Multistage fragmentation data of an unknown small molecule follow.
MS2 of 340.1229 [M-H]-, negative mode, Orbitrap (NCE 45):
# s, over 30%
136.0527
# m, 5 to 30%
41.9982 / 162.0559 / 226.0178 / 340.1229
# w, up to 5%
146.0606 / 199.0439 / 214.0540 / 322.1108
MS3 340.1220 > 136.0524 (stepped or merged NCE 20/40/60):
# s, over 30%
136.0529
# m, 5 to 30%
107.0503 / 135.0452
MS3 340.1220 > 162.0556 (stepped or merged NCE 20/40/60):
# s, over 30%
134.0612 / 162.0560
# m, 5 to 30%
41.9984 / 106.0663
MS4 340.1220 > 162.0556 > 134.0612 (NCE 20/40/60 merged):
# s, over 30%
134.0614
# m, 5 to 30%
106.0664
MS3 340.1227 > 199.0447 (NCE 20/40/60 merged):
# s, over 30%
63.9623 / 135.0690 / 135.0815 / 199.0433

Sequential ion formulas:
C16H22NO5S- -(C7H11NO2)-> C9H11O3S-
{"formula": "C16H23NO5S", "smiles": "COc1ccc(S(=O)(=O)NC(=O)C2CCCOCC2)c(C)c1C"}
